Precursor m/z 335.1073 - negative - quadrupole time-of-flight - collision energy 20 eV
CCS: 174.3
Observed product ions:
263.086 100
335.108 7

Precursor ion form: [M-H]-. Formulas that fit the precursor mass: C16H20N2O4S (+0.6 ppm), C11H15F3N6O3 (-3.6 ppm), C11H20F4N2O3S (+4.5 ppm), C12H21F4O4P (+9.6 ppm); 75 CHNOPSFCl formulas within 10 ppm. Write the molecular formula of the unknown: C16H20N2O4S. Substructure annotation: carboxylic acid; nitrile; sulfonamide; benzene ring. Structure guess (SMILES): c1cc(CC#N)cc(S(=O)(=O)N(CCC(=O)O)C2CCCC2)c1.
